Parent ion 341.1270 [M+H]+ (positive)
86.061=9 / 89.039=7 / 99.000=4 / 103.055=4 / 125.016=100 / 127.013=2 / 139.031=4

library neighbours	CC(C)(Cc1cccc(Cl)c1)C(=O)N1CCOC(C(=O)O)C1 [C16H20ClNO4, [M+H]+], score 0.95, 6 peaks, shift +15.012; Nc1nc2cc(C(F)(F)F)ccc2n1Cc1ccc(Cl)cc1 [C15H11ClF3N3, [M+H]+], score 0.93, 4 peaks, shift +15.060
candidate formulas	C16H21ClN2O4 (+2.2 ppm), C15H21N2O5P (+2.7 ppm), C10H13F5N8 (+4.1 ppm), C14H18ClFN6O (-5.1 ppm); 72 CHNOPSFCl formulas within 10 ppm
formula	C16H21ClN2O4
precursor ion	C16H22ClN2O4+
fragments	125.016 C7H6Cl+, 89.039 C7H5+, 86.061 C4H8NO+
diagnostic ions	125.016 = chlorobenzyl
rdbe	7
smiles	CC(C)C(NC(=O)N1CCOC(C(=O)O)C1)c1ccc(Cl)cc1
instrument	Bruker timsTOF Pro 2
collision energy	60 eV
ccs	177.9
